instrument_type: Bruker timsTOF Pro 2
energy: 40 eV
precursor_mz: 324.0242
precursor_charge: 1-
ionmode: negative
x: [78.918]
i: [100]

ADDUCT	[M-H]-
FORMULA	C14H16BrNO3
PRECURSOR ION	C14H15BrNO3-
FRAGMENTS	78.918 Br-
RDBE	7
SMILES	c1ccc(C(=O)NC(C)(C(=O)O)C2CC2)c(C)c1Br
